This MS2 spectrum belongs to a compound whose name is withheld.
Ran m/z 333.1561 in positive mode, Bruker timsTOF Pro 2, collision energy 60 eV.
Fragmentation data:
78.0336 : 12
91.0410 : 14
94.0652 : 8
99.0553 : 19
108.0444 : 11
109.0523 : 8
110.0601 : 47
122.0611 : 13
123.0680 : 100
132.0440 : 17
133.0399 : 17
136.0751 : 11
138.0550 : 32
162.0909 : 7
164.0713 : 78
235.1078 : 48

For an [M+H]+ ion, the uncharged species has mass 333.1561 - 1.0073 = 332.1488 Da.
Mass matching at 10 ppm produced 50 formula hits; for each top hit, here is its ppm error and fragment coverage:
C16H20N4O4 +1.1 ppm, 100%
C13H21FN4O5 -2.3 ppm, 92%
C10H21N8O3P +4.2 ppm, 89%
C14H17FN8O -6.4 ppm, 97%
C16H20F4N2O -7.1 ppm, 93%
Fragment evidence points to C16H20N4O4; deviation +1.1 ppm, 9 rings plus double bonds.
Sub-formulas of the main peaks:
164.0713 C9H10NO2+, loss of C7H11N3O2
138.0550 C7H8NO2+, loss of C9H13N3O2
132.0440 C8H6NO+, loss of C8H15N3O3
122.0611 C7H8NO+, loss of C9H13N3O3
110.0601 C6H8NO+, loss of C10H13N3O3
108.0444 C6H6NO+, loss of C10H15N3O3
99.0553 C4H7N2O+, loss of C12H14N2O3
94.0652 C6H8N+, loss of C10H13N3O4
78.0336 C5H4N+, loss of C11H17N3O4
Fragment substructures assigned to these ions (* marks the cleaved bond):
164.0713 *CCOC(*)c1ccnc(OC)c1
138.0550 *OC(*)c1ccnc(OC)c1
122.0611 *C(*)c1ccnc(OC)c1
110.0601 *c1ccnc(OC)c1
The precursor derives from 1-[(2R,3S)-2-(2-methoxypyridin-4-yl)oxan-3-yl]-3-(5-methyl-1,2-oxazol-3-yl)urea (C16H20N4O4), SMILES COc1cc(C2OCCCC2NC(=O)Nc2cc(C)on2)ccn1.
